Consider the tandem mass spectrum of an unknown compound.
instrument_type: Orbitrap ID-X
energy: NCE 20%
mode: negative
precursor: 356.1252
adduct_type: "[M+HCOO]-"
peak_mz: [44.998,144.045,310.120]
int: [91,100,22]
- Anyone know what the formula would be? C17H17N3O3
- Write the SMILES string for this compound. Cc1noc(C)c1CC(=O)NCc1cc(-c2ccccc2)on1
